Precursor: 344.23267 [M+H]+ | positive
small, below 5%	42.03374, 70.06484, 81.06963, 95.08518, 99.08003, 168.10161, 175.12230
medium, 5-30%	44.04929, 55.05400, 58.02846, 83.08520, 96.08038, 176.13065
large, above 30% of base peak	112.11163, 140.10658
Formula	C20H29N3O2
Fragments	140.10658 C8H14NO+; 112.11163 C7H14N+; 96.08038 C6H10N+; 58.02846 C2H4NO+; 44.04929 C2H6N+
Groups	amide; lactam; pyridine
Smiles	O=C1CCCCCCN1CC(=O)N1CCCCCC1c1ccncc1
Instrument	Orbitrap ID-X
Collision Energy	NCE 60%
